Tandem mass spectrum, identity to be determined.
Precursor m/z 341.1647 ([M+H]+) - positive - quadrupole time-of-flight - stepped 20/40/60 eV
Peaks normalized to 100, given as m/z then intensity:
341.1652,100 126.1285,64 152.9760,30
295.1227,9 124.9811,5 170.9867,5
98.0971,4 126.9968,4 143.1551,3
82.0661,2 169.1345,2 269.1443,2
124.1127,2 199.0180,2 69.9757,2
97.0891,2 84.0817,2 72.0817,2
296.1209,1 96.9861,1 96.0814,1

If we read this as [M+H]+, the neutral should be 341.1647 - 1.0073 = 340.1574 Da.
Of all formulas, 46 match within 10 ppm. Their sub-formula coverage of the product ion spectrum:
C15H24N4O3S +1.5 ppm, 88%
C14H26ClFN2O4 +2.7 ppm, 84%
C9H25N8O2PS +4.5 ppm, 65%
Result: C15H24N4O3S explains the most MS/MS signal at +1.5 ppm, RDBE 6.
Annotated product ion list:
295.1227 C13H19N4O2S+, loss of ethanol (C2H6O)
170.9867 C5H3N2O3S+, loss of C10H22N2
152.9760 C5HN2O2S+, loss of C10H24N2O
126.9968 C4H3N2OS+, loss of C11H22N2O2
126.1285 C8H16N+, loss of C7H9N3O3S
124.9811 C4HN2OS+, loss of C11H24N2O2
98.0971 C6H12N+, loss of C9H13N3O3S
Here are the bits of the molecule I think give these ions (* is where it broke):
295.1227 *C(=O)Nc1scnc1C(=O)NCC1CCN(CC)CC1
170.9867 *OC(=O)Nc1scnc1C(*)=O
152.9760 *C(=O)Nc1scnc1C(*)=O
126.1285 *CC1CCN(CC)CC1
The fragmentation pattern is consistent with CCOC(=O)Nc1scnc1C(=O)NCC1CCN(CC)CC1, formula C15H24N4O3S.
